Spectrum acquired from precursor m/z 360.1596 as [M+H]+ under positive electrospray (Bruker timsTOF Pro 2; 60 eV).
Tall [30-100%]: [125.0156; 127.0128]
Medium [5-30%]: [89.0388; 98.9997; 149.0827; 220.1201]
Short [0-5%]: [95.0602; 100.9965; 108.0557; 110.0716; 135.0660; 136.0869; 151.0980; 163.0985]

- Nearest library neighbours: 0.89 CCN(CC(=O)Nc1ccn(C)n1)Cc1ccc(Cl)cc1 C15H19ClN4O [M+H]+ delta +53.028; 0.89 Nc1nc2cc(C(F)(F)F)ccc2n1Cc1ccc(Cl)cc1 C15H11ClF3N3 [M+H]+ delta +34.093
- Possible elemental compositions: C18H22ClN5O (+2.9 ppm), C12H24ClF2N5O3 (-3.5 ppm), C19H17N7O (+8.0 ppm), C18H27F2NS2 (-8.3 ppm); 67 CHNOPSFCl formulas within 10 ppm
- Suggest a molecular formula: C18H22ClN5O
- Peak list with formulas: 149.0827 C7H9N4+; 125.0156 C7H6Cl+; 89.0388 C7H5+
- Structure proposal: CCN(Cc1ccccc1Cl)c1cc(N2CCN(C)C(=O)C2)ncn1
- Which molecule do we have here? 4-(6-{[(2-chlorophenyl)methyl](ethyl)amino}pyrimidin-4-yl)-1-methylpiperazin-2-one
